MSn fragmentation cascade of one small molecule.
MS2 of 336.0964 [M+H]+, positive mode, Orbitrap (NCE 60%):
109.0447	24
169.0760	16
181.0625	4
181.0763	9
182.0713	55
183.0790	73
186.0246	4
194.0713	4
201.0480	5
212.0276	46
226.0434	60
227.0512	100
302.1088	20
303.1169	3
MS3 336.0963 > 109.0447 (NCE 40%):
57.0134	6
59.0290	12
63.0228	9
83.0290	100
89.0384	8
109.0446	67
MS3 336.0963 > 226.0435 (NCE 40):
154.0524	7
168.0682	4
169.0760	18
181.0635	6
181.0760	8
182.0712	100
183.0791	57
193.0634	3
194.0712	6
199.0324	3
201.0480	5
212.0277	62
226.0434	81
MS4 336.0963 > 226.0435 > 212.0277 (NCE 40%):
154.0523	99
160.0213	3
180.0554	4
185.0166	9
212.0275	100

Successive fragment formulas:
C19H15FN3S+ -(C12H9N3S)-> C7H6F+
C19H15FN3S+ -(C7H7F)-> C12H8N3S+ -(CH2)-> C11H6N3S+
Formula: C19H14FN3S
Smiles: Cc1cc(-c2cccnc2)c(C#N)c(SCc2cccc(F)c2)n1
Name: 3-cyano-2-[(3-fluorobenzyl)sulfanyl]-6-methyl-4,3'-bipyridine
